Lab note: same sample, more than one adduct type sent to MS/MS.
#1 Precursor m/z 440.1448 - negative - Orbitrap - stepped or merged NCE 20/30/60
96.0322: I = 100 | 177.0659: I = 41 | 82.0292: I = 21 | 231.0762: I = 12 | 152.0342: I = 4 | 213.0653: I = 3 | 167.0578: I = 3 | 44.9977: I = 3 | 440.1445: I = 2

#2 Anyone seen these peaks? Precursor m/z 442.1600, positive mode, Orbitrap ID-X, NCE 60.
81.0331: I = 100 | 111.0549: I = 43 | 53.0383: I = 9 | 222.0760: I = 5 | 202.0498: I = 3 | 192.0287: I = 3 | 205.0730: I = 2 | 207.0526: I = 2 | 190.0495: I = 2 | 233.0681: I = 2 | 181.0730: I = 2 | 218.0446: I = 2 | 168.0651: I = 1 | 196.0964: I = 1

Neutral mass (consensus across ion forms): 441.1521 from 440.1448 as [M-H]-, 441.1527 from 442.1600 as [M+H]+
{"formula": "C22H23N3O7", "fragments": "from the [M+H]+ precursor, 222.0760 C11H12NO4+, 111.0549 C5H7N2O+, 81.0331 C5H5O+, 53.0383 C4H5+", "smiles": "COc1cc(NC(=O)C2C3C=CC4(CN(c5cc(C)on5)C(=O)C24)O3)cc(OC)c1OC"}
